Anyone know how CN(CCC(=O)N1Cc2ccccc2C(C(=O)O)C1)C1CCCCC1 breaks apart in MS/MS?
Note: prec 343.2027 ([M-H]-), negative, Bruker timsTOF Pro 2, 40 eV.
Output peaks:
	128.050 (15) "C9H6N-"
	130.066 (51) "C9H8N-"
	132.081 (15) "C9H10N-"
	144.045 (13) "C9H6NO-"
	174.093 (11) "C11H12NO-"
	186.093 (16) "C12H12NO-"
	187.097 (10)
	299.214 (100) "C19H27N2O-"
